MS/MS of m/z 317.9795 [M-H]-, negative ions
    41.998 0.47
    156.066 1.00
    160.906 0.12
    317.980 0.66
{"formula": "C11H14BrNO3S", "precursor_ion": "C11H13BrNO3S-", "diagnostic_ions": "41.998 = cyanate", "smiles": "O=C(NCC1(O)CCOCC1)c1cc(Br)cs1", "instrument": "Orbitrap ID-X", "collision_energy": "NCE 20%"}
